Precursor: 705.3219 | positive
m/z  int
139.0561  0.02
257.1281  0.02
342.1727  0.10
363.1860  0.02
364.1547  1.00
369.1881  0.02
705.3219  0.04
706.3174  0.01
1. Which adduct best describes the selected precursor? [2M+Na]+
2. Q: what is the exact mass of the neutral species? 341.1652
3. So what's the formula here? C18H20FN5O
4. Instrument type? Bruker timsTOF Pro 2
5. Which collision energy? stepped 20/40/60 eV
6. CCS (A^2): 246.3
